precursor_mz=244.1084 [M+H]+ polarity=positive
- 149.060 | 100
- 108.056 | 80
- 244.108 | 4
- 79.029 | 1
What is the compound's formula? C13H13N3O2. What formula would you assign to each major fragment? 149.060 C9H9O2+; 108.056 C5H6N3+. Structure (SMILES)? c1(NCc2ccc3c(c2)OCCO3)ncccn1. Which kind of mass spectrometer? Bruker timsTOF Pro 2. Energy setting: 20 eV. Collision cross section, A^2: 151.7.
